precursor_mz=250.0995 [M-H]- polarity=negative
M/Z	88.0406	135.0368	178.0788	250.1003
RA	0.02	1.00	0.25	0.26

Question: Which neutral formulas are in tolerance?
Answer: C12H14FN3O2 (-0.9 ppm), C14H18ClNO (-3.6 ppm), C9H15F2N3O3 (-5.5 ppm), C10H13F4N3 (+8.8 ppm); 13 CHNOPSFCl formulas within 10 ppm
Question: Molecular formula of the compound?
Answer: C12H14FN3O2
Question: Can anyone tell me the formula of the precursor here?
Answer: C12H13FN3O2-
Question: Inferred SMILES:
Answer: COCC(=O)NCCNc1cccc(F)c1C#N
Question: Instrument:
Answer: Bruker timsTOF Pro 2
Question: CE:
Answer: 20 eV
Question: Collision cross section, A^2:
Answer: 154.3
